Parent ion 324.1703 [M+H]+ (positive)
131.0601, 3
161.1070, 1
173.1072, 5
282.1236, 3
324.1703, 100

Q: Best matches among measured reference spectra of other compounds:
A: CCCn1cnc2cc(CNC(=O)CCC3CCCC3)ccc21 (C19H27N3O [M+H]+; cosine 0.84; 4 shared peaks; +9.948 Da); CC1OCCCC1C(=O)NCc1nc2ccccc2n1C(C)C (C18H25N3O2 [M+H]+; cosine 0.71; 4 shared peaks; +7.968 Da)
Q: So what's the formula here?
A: C19H21N3O2
Q: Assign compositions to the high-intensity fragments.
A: 282.1236 C16H16N3O2+, 173.1072 C11H13N2+, 131.0601 C8H7N2+
Q: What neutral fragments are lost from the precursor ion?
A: C3H6 (propene) to 282.1236
Q: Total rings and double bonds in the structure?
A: 11
Q: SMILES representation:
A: COc1ccccc1C(=O)NCc1ccc2c(c1)ncn2C(C)C
Q: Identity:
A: 2-METHOXY-N-{[1-(PROPAN-2-YL)-1H-1,3-BENZODIAZOL-5-YL]METHYL}BENZAMIDE
Q: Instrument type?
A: Orbitrap ID-X
Q: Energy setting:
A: NCE 20
